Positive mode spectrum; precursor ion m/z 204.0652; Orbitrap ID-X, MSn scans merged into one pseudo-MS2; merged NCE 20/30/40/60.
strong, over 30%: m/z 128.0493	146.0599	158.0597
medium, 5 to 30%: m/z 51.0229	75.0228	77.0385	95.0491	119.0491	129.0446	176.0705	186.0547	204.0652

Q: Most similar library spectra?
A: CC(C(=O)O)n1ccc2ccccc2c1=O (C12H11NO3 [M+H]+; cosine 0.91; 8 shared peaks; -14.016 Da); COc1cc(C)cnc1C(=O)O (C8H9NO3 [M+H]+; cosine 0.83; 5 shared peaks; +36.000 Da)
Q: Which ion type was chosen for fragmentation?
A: [M+H]+
Q: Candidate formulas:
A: C11H9NO3 (-1.6 ppm), C6H10ClN5O (+2.6 ppm), C5H10N5O2P (+3.5 ppm), C6H9F4NO2 (+4.8 ppm); 5 CHNOPSFCl formulas within 5 ppm
Q: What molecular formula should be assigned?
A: C11H9NO3
Q: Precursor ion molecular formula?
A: C11H10NO3+
Q: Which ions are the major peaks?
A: 186.0547 C11H8NO2+; 176.0705 C10H10NO2+; 158.0597 C10H8NO+; 146.0599 C9H8NO+; 128.0493 C9H6N+; 77.0385 C6H5+
Q: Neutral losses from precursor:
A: H2O (water) to 186.0547; CO (carbon monoxide) to 176.0705; CH2O2 (formic acid (or H2O + CO)) to 158.0597
Q: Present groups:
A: carboxylic acid, benzene ring, pyridine
Q: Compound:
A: 2-(1-OXOISOQUINOLIN-2(1H)-YL)ACETIC ACID
Q: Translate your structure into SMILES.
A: O=C(O)Cn1ccc2ccccc2c1=O
